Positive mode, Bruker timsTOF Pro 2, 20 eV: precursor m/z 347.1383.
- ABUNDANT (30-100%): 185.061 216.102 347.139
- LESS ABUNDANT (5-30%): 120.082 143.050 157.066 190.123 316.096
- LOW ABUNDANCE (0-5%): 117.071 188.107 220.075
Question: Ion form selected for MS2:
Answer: [M+H]+
Question: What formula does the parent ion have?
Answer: C16H19F4N2O2+
Question: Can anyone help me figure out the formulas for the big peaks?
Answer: 316.096 C15H14F4NO2+; 216.102 C13H14NO2+; 185.061 C12H9O2+
Question: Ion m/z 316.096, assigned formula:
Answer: C15H14F4NO2+
Question: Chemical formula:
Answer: C16H18F4N2O2
Question: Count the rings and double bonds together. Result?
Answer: 7
Question: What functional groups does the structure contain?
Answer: amide, lactam, benzene ring
Question: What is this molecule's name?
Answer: 1-methyl-6-oxo-2-phenyl-N-(2,2,3,3-tetrafluoropropyl)piperidine-3-carboxamide
Question: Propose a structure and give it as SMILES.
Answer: FC(F)(CNC(=O)C1CCC(=O)N(C)C1c1ccccc1)C(F)F
